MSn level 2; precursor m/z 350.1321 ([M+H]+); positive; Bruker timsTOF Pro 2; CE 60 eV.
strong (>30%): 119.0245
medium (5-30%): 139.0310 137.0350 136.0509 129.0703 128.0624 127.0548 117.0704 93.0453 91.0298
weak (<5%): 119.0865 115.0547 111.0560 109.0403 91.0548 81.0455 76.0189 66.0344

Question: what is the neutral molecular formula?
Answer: C17H17F2N3O3
Question: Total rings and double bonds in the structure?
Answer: 10
Question: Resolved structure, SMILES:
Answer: O=C(Nc1ccc(OC(F)F)nc1)NC1c2ccccc2CCC1O
